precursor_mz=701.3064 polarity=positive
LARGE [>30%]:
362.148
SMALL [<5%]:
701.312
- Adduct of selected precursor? [2M+Na]+
- What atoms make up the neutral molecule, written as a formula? C19H21N3O3
- Report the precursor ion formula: C38H42N6NaO6+
- Which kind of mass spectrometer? Bruker timsTOF Pro 2
- Energy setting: 20 eV
- CCS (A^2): 253.9
